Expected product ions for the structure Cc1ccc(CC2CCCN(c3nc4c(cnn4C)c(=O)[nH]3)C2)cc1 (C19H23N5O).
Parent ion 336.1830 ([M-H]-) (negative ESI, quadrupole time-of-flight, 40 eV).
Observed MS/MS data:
336.183 / 100 = C19H22N5O-; 230.105 / 30 = C11H12N5O-; 216.089 / 5 = C10H10N5O-; 213.139 / 14; 202.074 / 2 = C9H8N5O-; 190.074 / 21 = C8H8N5O-; 188.057 / 3 = C8H6N5O-; 178.073 / 10 = C7H8N5O-; 176.058 / 5 = C7H6N5O-; 164.058 / 29 = C6H6N5O-; 149.046 / 4 = C6H5N4O-
